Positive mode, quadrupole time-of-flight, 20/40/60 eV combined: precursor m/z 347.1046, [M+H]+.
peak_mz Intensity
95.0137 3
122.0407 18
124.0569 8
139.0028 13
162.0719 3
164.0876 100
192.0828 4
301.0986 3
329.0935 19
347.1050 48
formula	C17H15FN2O5
precursor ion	C17H16FN2O5+
neutral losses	H2O (water) to 329.0935
smiles	O=C(O)c1ccc(C(=O)NC2CCCN(c3ccccc3F)C2=O)o1
name	5-{[1-(2-fluorophenyl)-2-oxopiperidin-3-yl]carbamoyl}furan-2-carboxylic acid
